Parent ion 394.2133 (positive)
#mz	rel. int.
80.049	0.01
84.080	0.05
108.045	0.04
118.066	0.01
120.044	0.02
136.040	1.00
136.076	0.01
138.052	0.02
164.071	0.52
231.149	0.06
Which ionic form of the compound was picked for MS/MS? [M+H]+
Possible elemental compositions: C14H29FN7O3P (+1.7 ppm), C23H27N3O3 (+2.0 ppm), C15H31F4N3O2S (-3.3 ppm), C12H27N9O6 (-6.1 ppm), C20H31N3O3S (-6.6 ppm); 61 CHNOPSFCl formulas within 10 ppm
What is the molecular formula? C23H27N3O3
Peak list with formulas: 231.149 C14H19N2O+; 164.071 C9H10NO2+; 136.040 C7H6NO2+; 108.045 C6H6NO+; 84.080 C5H10N+
Molecular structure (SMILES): CCOc1nc(C)ccc1C(=O)N1CCC(c2c[nH]c3ccc(OC)cc23)CC1
Which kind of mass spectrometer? Bruker timsTOF Pro 2
Energy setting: 40 eV
CCS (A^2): 202.8
